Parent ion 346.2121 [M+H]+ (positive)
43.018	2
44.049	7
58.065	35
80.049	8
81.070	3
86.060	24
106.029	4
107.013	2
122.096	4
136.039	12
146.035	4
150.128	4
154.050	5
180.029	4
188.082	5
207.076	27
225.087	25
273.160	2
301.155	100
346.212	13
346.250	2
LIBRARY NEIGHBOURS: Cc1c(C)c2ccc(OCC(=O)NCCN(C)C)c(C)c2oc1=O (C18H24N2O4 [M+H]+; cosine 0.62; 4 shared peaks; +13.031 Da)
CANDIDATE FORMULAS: C17H29F2N3S (-0.6 ppm), C19H27N3O3 (-1.2 ppm), C10H29FN7O3P (-1.5 ppm); 15 CHNOPSFCl formulas within 5 ppm
FORMULA: C19H27N3O3
PRECURSOR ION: C19H28N3O3+
FRAGMENTS: 301.155 C17H21N2O3+; 207.076 C10H11N2O3+; 188.082 C10H10N3O+; 136.039 C7H6NO2+; 86.060 C4H8NO+; 80.049 C5H6N+; 58.065 C3H8N+; 44.049 C2H6N+
NEUTRAL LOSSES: C2H7N (dimethylamine or ethylamine) to 301.155
SMILES: CN(C)C(=O)Cn1cccc(C(=O)N2CCCC(C3CCC3)C2)c1=O
INSTRUMENT: Orbitrap ID-X
COLLISION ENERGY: NCE 20/30/60 merged
